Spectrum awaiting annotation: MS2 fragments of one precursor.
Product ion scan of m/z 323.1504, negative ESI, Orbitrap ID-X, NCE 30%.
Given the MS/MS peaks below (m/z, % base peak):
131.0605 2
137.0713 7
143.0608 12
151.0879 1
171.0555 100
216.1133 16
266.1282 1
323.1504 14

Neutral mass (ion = [M-H]-): 323.1504 + 1.0073 = 324.1577 Da.
5 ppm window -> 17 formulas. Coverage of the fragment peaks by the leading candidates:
C13H21ClN8 -0.3 ppm, 21%
C11H17FN10O +1.8 ppm, 99%
C18H20N4O2 -2.9 ppm, 99%
C9H22FN8O2P -3.3 ppm, 90%
Equal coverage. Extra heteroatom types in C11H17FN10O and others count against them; C18H20N4O2 stands (-2.9 ppm, RDBE 11).
My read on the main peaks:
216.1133 C12H14N3O-, loss of C6H5NO
171.0555 C10H7N2O-, loss of C8H12N2O
143.0608 C9H7N2-, loss of C9H12N2O2
137.0713 C7H9N2O-, loss of C11H10N2O
Fragment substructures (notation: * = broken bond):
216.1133 *CN(C)C(=O)CCc1nc2ccccc2[nH]1
171.0555 *C(=O)CCc1nc2ccccc2[nH]1
143.0608 *CCc1nc2ccccc2[nH]1
Identification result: 3-(1H-1,3-BENZODIAZOL-2-YL)-N-[(2-METHOXYPYRIDIN-3-YL)METHYL]-N-METHYLPROPANAMIDE (C18H20N4O2) with SMILES COc1ncccc1CN(C)C(=O)CCc1nc2ccccc2[nH]1.
